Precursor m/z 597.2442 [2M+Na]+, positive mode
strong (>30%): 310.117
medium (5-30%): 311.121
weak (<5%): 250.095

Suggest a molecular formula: C15H17N3O3. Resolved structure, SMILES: COC(C)(C)C(=O)Nc1ncc(Oc2ccccc2)cn1. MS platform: Bruker timsTOF Pro 2. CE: 40 eV. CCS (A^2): 243.8.
